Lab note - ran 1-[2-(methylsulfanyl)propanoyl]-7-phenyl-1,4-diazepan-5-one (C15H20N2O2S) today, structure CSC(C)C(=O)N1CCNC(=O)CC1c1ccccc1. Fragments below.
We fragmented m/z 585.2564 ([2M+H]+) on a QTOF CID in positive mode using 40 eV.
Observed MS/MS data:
87.0559 121 C3H7N2O+
103.0552 55 C8H7+
131.0497 999 C9H7O+
145.0799 339 C6H13N2S+
146.0636 92 C6H12NOS+
163.0901 148 C6H15N2OS+
173.1078 128 C11H13N2+
174.0917 72 C11H12NO+
189.0701 172
191.1179 199 C11H15N2O+
293.1313 853 C15H21N2O2S+
